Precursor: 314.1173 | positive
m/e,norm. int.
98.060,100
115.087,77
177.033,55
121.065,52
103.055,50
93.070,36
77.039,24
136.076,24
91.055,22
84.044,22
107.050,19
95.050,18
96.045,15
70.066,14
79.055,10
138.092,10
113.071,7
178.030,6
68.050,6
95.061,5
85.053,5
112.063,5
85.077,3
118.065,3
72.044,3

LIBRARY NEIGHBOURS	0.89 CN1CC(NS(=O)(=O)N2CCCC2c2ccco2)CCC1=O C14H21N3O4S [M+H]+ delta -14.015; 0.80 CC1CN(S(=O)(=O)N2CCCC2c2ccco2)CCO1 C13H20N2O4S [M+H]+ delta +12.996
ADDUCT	[M+H]+
FORMULA	C13H19N3O4S
FRAGMENTS	136.076 C8H10NO+, 121.065 C8H9O+, 115.087 C5H11N2O+, 103.055 C8H7+, 98.060 C5H8NO+, 93.070 C7H9+, 91.055 C7H7+, 77.039 C6H5+
SMILES	N(CC1CCC(=O)N1)S(=O)(=O)N1CCCC1c1ccco1
INSTRUMENT	Bruker timsTOF Pro 2
COLLISION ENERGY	40 eV
CCS	162.5
